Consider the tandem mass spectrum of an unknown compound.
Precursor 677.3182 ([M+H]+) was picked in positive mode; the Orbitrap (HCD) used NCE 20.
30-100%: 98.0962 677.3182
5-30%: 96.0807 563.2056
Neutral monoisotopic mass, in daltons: 676.3097
Identify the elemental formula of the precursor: C35H40F3N8O3+
Which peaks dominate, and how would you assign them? 98.0962 C6H12N+, 96.0807 C6H10N+
Going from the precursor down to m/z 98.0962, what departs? C29H28F3N7O3
Assigned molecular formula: C35H39F3N8O3
Identify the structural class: Anilides
Groups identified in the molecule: amide, tertiary amine, aniline nitrogen, benzene ring, piperidine, pyrazole, pyrimidine
Compound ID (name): NMS-P715
Resolved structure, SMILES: CCc1cccc(CC)c1NC(=O)c1nn(C)c2c1CCc1cnc(Nc3ccc(C(=O)NC4CCN(C)CC4)cc3OC(F)(F)F)nc1-2
